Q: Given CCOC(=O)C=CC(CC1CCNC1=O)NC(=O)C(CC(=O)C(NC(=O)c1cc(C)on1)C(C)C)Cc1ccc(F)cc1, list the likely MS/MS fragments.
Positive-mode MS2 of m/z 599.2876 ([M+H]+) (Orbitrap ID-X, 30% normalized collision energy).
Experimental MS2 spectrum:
109.0448 Th, 109
121.0648 Th, 102
127.0503 Th, 178
153.1024 Th, 90
154.0861 Th, 63
163.0868 Th, 65
164.0707 Th, 390
181.0973 Th, 1000
182.0815 Th, 72
201.1074 Th, 82
209.1288 Th, 503
210.1127 Th, 662
219.1182 Th, 470
227.1395 Th, 605
345.1612 Th, 359
373.1564 Th, 76
